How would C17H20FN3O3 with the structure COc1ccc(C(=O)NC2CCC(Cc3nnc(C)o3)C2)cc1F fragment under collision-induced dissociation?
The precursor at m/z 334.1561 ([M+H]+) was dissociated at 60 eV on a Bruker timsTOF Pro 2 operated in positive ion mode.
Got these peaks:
74.016, 6; 75.024, 7; 77.039, 29; 95.030, 68; 97.046, 14; 110.017, 35; 125.040, 56; 153.036, 100
